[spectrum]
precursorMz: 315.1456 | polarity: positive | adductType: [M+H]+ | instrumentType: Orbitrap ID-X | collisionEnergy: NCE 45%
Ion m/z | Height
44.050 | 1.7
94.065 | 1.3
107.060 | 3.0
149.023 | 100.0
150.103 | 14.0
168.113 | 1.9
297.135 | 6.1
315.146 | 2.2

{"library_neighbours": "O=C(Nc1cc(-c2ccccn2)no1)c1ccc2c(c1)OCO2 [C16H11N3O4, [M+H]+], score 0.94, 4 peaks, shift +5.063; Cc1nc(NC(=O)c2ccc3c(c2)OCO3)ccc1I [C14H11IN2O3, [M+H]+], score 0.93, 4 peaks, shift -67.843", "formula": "C16H18N4O3", "smiles": "Cc1cc(N(C)C)nc(CNC(=O)c2ccc3c(c2)OCO3)n1"}
